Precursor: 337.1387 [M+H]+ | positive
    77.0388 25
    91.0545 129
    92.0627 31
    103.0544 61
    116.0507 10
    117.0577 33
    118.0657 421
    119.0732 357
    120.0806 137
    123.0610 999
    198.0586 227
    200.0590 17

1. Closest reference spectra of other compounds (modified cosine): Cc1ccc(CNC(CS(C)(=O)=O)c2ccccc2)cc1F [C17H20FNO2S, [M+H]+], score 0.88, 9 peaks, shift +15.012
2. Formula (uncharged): C17H21FN2O2S
3. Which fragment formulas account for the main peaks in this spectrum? 198.0586 C9H12NO2S+, 123.0610 C8H8F+, 120.0806 C8H10N+, 119.0732 C8H9N+, 118.0657 C8H8N+
4. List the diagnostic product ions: 91.0545 = benzyl/tropylium, 77.0388 = phenyl
5. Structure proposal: c1cc(F)cc(C)c1CNC(C)c1cccc(NS(C)(=O)=O)c1
6. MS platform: Bruker timsTOF Pro 2
7. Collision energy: 40 eV
8. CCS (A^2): 179.8
